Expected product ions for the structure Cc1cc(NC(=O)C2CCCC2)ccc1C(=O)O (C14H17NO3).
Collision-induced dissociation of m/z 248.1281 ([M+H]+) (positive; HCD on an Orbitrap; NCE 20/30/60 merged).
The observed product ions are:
41.0385:10[C3H5+] 69.0697:71[C5H9+] 93.0570:28[C6H7N+] 108.0807:80[C7H10N+] 152.0706:24[C8H10NO2+] 204.1383:11[C13H18NO+] 230.1177:19[C14H16NO2+] 248.1279:100[C14H18NO3+]
